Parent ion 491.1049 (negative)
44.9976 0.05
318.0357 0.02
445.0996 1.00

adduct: [M+HCOO]-
formula: C22H23ClN2O4S
fragments: 445.0996 C22H22ClN2O4S-
smiles: O=C(Cn1cc(S(=O)(=O)Cc2ccccc2Cl)c2ccccc21)NCC1CCCO1
instrument: Orbitrap ID-X
collision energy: NCE 15%
